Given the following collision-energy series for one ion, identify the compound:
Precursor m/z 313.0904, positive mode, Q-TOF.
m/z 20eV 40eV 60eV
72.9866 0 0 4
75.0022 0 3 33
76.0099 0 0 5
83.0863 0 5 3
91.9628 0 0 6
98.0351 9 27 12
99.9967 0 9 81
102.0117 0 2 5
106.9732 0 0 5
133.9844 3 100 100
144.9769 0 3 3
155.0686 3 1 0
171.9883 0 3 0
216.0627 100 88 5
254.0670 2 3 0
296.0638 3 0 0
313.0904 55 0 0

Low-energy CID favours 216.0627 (C8H14N3S2+), whereas high-energy CID favours 133.9844 (C2H4N3S2+).
1. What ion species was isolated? [M+H]+
2. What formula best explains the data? C11H16N6OS2
3. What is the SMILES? Nc1nnc(CSc2nnc(NC3CCCCC3)s2)o1
